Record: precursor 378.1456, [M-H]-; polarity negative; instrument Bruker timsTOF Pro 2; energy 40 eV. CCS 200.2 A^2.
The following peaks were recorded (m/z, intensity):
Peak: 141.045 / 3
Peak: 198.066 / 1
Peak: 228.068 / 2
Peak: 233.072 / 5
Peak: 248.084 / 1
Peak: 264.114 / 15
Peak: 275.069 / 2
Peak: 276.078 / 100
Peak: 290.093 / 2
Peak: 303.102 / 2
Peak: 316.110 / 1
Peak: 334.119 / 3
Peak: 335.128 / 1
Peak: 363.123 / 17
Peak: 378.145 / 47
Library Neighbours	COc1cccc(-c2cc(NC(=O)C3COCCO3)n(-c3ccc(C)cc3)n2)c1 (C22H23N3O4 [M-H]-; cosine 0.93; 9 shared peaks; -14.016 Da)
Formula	C21H21N3O4
Precursor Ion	C21H20N3O4-
Fragments	363.123 C20H17N3O4-; 276.078 C16H10N3O2-; 264.114 C16H14N3O-
Smiles	COc1cccc(-c2cc(NC(=O)C3COCCO3)n(-c3ccccc3)n2)c1
